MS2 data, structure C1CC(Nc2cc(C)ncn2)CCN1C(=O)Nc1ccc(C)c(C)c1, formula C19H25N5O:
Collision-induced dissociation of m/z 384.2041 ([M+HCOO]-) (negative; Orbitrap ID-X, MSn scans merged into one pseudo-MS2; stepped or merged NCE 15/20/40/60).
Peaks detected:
small: m/z 81.0458; 68.0254; 41.0144; 40.0191
medium: m/z 338.1978; 134.0725; 107.0615; 44.9978
large: m/z 191.1301; 108.0567
